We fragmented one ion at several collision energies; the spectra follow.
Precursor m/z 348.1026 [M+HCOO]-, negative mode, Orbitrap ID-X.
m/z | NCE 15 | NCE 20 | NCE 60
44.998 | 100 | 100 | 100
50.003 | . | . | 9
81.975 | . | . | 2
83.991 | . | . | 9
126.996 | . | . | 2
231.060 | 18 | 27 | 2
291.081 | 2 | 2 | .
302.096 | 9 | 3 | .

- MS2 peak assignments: 231.060 C12H11N2OS-
- Formula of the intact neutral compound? C15H17N3O2S
- Best-matching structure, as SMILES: CCNC(=O)c1nc(C(=O)NCCc2ccccc2)cs1
- Give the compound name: N2-ETHYL-N4-(2-PHENYLETHYL)-1,3-THIAZOLE-2,4-DICARBOXAMIDE
